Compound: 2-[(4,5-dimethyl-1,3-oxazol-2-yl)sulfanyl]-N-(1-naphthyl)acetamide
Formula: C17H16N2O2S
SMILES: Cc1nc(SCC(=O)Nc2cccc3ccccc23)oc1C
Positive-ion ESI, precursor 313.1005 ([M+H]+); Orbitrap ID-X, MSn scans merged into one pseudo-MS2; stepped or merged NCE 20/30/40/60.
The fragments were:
Product m/z	int
170.027	100
142.032	56
100.021	36
82.065	34
55.054	32
313.101	31
128.016	20
71.990	13
43.018	11
59.990	7
42.034	6
167.073	6
58.995	5
98.060	5
129.070	5
295.090	5
